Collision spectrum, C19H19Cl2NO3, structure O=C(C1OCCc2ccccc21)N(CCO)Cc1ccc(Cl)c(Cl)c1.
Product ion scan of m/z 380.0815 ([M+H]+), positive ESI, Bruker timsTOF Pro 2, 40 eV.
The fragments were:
tall, >30% | 133.066 [C9H9O+]; 158.978 [C7H5Cl2+]
medium, 5-30% | 105.071 [C8H9+]; 291.033
short, <5% | 115.055 [C9H7+]; 230.015 [C10H10Cl2NO+]; 238.056
